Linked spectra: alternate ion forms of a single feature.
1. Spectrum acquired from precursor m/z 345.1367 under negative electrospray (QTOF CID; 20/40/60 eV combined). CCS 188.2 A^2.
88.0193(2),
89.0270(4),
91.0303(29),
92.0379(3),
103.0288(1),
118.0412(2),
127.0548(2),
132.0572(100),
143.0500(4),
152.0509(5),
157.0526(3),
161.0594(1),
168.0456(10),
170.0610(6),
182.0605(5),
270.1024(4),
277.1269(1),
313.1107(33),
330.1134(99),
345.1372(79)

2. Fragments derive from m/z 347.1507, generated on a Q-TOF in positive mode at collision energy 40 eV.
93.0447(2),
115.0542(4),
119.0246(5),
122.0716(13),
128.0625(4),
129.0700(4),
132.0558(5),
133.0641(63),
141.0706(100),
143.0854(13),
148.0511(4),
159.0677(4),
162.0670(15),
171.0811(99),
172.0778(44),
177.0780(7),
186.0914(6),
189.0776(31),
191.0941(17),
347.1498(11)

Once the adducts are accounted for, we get 346.1440 from 345.1367 as [M-H]-; 346.1434 from 347.1507 as [M+H]+.
- Formula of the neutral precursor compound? C20H18N4O2
- Major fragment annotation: from the [M-H]- precursor, 330.1134 C19H14N4O2-; 313.1107 C19H13N4O-; 170.0610 C11H8NO-; 168.0456 C11H6NO-; 132.0572 C7H6N3-
- Top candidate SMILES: COc1ccc2ccccc2c1CNC(=O)c1ccc2nnc(C)n2c1
